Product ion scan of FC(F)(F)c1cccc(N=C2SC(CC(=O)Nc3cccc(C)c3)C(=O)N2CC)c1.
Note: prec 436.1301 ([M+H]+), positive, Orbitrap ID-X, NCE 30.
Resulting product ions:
strong (>30%): 188.0703 249.0664 301.0616 329.0562
medium (5-30%): 55.0175 126.0542 247.0516 436.1304
